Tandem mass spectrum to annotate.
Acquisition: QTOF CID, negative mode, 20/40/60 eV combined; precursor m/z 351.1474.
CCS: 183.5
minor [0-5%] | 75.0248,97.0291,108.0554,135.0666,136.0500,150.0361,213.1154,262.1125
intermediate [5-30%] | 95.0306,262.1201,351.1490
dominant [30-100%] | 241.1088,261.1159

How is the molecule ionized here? [M+HCOO]-. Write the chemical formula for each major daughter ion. 261.1159 C13H14FN4O-, 241.1088 C13H13N4O-, 136.0500 C6H6N3O-, 95.0306 C6H4F-. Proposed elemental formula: C15H19FN4O2. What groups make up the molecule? alcohol, urea, benzene ring, pyrazole, aryl fluoride. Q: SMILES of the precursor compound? CC(O)C(NC(=O)NCc1cnn(C)c1)c1ccccc1F. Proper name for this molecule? 1-[1-(2-fluorophenyl)-2-hydroxypropyl]-3-[(1-methyl-1H-pyrazol-4-yl)methyl]urea.
